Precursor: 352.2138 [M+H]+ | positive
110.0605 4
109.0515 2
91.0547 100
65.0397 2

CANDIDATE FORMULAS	C20H25N5O (+1.7 ppm), C12H26F5N5O (+2.2 ppm), C15H25F4N5 (+5.5 ppm), C16H31ClFN3O2 (-6.7 ppm); 24 CHNOPSFCl formulas within 10 ppm
FORMULA	C20H25N5O
FRAGMENTS	110.0605 C6H8NO+; 91.0547 C7H7+
NAME	1-benzyl-N-[4-cyano-1-(propan-2-yl)-1H-pyrazol-3-yl]piperidine-3-carboxamide
SMILES	CC(C)n1cc(C#N)c(NC(=O)C2CCCN(Cc3ccccc3)C2)n1
INSTRUMENT	Bruker timsTOF Pro 2
COLLISION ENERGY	60 eV
CCS	189.1
